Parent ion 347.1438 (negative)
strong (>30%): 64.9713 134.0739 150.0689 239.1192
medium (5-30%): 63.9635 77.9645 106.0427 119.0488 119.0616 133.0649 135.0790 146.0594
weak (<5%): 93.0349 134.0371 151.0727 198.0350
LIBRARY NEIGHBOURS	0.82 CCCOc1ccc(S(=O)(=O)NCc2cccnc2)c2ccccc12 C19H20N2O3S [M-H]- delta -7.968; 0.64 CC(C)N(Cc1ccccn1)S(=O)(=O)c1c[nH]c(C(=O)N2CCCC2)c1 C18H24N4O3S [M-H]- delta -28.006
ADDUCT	[M-H]-
NEUTRAL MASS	348.1508
FORMULA	C18H24N2O3S
FRAGMENTS	134.0739 C9H10O-, 133.0649 C9H9O-, 77.9645 NO2S-, 64.9713 HO2S-, 63.9635 O2S-
GROUPS	sulfonamide, benzene ring, pyridine
SMILES	CCCOc1ccc(S(=O)(=O)NCc2cccnc2)cc1C(C)C
INSTRUMENT	Bruker timsTOF Pro 2
COLLISION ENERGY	60 eV
CCS	191.2
